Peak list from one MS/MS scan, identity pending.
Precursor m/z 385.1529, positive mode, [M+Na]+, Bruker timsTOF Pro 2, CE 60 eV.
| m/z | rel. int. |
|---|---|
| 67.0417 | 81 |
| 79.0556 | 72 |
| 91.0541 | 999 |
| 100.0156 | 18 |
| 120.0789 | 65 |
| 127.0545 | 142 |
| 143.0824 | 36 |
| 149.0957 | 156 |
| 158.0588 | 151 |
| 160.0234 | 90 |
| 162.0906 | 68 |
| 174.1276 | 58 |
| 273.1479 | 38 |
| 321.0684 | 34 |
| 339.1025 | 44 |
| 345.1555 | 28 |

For [M+Na]+ the neutral molecule weighs 385.1529 - 22.9892 = 362.1637.
76 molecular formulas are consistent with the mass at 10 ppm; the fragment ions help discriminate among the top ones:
C15H22N8OS -0.1 ppm, 98%
C19H23FN2O4 -1.4 ppm, 98%
C13H24FN6O3P +1.5 ppm, 98%
C22H22N2O3 +1.8 ppm, 98%
Parsimony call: C22H22N2O3 (+1.8 ppm, RDBE 13) beats C15H22N8OS, which covers the fragments equally but needs more heteroatom kinds.
Going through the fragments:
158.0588 C8H9NNaO+, loss of C14H13NO2
127.0545 C10H7+, loss of C12H15N2NaO3
91.0541 C7H7+, loss of C15H15N2NaO3; benzyl/tropylium
79.0556 C6H7+, loss of C16H15N2NaO3
67.0417 C4H5N+, loss of C18H17NNaO3
For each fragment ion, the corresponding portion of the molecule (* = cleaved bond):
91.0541 *Cc1ccc(*)cc1
Confirmed: CCc1ccc(-c2ccc(C(=O)Nc3ccccc3C(=O)N(C)C)o2)cc1 (C22H22N2O3).
